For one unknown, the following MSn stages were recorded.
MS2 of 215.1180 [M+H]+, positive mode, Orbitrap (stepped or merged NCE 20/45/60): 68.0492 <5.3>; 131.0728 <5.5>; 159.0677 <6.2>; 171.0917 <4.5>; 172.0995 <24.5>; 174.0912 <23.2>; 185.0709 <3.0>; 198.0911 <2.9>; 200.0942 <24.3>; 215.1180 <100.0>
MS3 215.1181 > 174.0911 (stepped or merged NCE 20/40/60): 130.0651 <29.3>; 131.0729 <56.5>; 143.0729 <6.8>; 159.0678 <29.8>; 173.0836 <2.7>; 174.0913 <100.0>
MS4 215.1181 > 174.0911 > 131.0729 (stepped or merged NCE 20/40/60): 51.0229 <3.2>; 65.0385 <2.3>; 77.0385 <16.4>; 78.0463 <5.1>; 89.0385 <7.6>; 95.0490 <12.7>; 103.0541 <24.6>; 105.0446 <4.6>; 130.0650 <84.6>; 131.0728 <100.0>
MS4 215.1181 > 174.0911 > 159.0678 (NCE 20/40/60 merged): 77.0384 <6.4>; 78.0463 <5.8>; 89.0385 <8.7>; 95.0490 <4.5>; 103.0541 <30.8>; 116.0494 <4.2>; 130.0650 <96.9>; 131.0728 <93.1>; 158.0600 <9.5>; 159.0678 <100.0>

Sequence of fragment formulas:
C13H15N2O+ -(C2H3N)-> C11H12NO+ -(C2H3O)-> C9H9N+
C13H15N2O+ -(C2H3N)-> C11H12NO+ -(CH3)-> C10H9NO+
FORMULA: C13H14N2O
NAME: harmaline
SMILES: COc1ccc2c3c([nH]c2c1)C(C)=NCC3
